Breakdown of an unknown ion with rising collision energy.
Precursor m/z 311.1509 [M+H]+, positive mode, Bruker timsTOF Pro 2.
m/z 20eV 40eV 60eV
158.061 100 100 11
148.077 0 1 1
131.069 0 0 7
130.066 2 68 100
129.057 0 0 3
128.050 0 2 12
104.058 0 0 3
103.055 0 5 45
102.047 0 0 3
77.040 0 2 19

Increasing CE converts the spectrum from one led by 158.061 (C10H8NO+) to one led by 130.066 (C9H8N+).
FRAGMENTS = 158.061 C10H8NO+, 130.066 C9H8N+, 128.050 C9H6N+, 77.040 C6H5+
FORMULA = C17H18N4O2
SMILES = Cc1nc(C2(NC(=O)c3cccc4c3ccn4C)CCC2)no1
NAME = 1-methyl-N-[1-(5-methyl-1,2,4-oxadiazol-3-yl)cyclobutyl]-1H-indole-4-carboxamide
